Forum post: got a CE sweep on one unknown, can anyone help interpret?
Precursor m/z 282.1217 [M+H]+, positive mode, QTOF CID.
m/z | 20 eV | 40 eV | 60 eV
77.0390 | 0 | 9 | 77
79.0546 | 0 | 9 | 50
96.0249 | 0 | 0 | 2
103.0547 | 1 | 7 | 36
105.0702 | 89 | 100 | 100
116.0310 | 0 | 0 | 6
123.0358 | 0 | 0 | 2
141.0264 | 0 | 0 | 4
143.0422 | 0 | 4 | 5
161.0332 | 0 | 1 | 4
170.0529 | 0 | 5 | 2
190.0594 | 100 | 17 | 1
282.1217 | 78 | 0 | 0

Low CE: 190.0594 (C7H7F3N3+) most intense. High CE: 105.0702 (C8H9+) most intense.
Q: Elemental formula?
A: C14H14F3N3
Q: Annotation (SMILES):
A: Cc1cc(C(F)(F)F)nc(NCc2ccccc2C)n1
